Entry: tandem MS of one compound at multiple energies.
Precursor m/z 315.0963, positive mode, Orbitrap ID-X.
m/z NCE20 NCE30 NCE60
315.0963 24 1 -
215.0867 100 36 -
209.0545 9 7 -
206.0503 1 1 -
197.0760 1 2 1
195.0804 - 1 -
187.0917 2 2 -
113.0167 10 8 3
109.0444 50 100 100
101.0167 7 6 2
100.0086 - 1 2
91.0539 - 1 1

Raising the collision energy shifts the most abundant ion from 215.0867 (C14H12FO+) to 109.0444 (C7H6F+).
{"adduct": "[M+H]+", "fragments": "215.0867 C14H12FO+, 109.0444 C7H6F+", "formula": "C17H15FN2OS", "smiles": "Fc1ccccc1COc1ccccc1CNc1nccs1", "name": "N-{2-[(2-fluorobenzyl)oxy]benzyl}-N-(1,3-thiazol-2-yl)amine"}
